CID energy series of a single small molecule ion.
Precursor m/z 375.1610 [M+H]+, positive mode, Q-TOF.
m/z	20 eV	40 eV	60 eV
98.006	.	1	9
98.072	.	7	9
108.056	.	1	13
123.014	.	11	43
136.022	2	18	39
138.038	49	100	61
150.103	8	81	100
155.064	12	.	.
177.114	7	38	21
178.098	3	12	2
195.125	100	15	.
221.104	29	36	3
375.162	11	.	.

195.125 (C9H15N4O+) rules the low-energy spectrum, and 150.103 (C8H12N3+) rules the high-energy one.
What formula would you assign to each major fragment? 221.104 C10H13N4O2+, 195.125 C9H15N4O+, 178.098 C9H12N3O+, 177.114 C9H13N4+, 155.064 C7H11N2S+, 150.103 C8H12N3+, 138.038 C7H8NS+, 136.022 C7H6NS+
Formula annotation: C17H22N6O2S
Deduced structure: C1CC1C(NC(=O)NC1CCCN(c2ccn(C)n2)C1=O)c1nccs1
